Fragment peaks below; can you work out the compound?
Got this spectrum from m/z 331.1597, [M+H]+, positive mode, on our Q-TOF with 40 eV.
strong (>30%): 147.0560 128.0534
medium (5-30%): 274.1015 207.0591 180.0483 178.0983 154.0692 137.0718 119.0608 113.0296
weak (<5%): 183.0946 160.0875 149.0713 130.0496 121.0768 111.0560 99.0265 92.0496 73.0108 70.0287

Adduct [M+H]+ -> M = 331.1597 - 1.0073 = 330.1524 Da
Of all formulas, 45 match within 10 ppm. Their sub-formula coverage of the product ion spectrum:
C14H23FN4O2S -0.5 ppm, 98%
C15H27N2O2PS -2.0 ppm, 99%
C16H27ClN2OS -2.5 ppm, 76%
C17H22N4OS +3.0 ppm, 99%
C10H19FN10S +7.7 ppm, 76%
Parsimony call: C17H22N4OS (+3.0 ppm, RDBE 9) beats C15H27N2O2PS, which covers the fragments equally but needs more heteroatom kinds.
Which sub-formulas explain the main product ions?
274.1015 C14H16N3OS+, loss of C3H7N
178.0983 C9H12N3O+, loss of C8H11NS
154.0692 C8H12NS+, loss of C9H11N3O
147.0560 C8H7N2O+, loss of C9H16N2S
128.0534 C6H10NS+, loss of C11H13N3O
119.0608 C7H7N2+, loss of C10H16N2OS
113.0296 C5H7NS+, loss of C12H16N3O
Substructure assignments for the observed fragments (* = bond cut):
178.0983 *N(C)C(=O)c1cnc(C2CC2)nc1
154.0692 *C(C)c1sc(CC)nc1C
147.0560 *C(=O)c1cnc(C2CC2)nc1
128.0534 *c1sc(CC)nc1C
Output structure c1(C(C)N(C)C(=O)c2cnc(C3CC3)nc2)sc(CC)nc1C, formula C17H22N4OS.
